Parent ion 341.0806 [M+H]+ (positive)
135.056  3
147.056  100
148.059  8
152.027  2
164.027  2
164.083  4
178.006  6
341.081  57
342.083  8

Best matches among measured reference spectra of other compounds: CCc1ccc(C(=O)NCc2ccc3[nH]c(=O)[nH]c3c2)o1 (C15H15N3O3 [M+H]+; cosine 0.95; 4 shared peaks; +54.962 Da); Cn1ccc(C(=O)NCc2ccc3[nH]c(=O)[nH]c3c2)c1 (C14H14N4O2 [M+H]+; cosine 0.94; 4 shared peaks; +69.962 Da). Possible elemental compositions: C17H13ClN4O2 (+1.8 ppm), C11H20ClF3O4S (+3.0 ppm), C8H17F4N4O2PS (-3.7 ppm), C17H18F2OS2 (-10.0 ppm); 116 CHNOPSFCl formulas within 10 ppm. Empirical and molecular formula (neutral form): C17H13ClN4O2. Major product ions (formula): 178.006 C9H5ClNO+, 164.083 C8H10N3O+, 147.056 C8H7N2O+, 135.056 C7H7N2O+. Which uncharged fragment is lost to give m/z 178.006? C8H9N3O. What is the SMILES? O=C(NCc1ccc2[nH]c(=O)[nH]c2c1)c1cc2ccc(Cl)cc2[nH]1. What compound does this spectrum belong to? 6-chloro-N-[(2-oxo-2,3-dihydro-1H-1,3-benzodiazol-5-yl)methyl]-1H-indole-2-carboxamide. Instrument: Bruker timsTOF Pro 2. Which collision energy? 20 eV. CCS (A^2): 197.1.
